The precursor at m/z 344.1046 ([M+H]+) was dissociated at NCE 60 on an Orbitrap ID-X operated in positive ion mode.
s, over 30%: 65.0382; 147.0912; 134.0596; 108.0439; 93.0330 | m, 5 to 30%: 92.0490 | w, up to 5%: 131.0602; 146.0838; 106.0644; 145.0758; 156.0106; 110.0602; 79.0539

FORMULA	C17H17N3O3S
SMILES	CC(=O)Nc1ccc(S(=O)(=O)n2cnc3cc(C)c(C)cc32)cc1
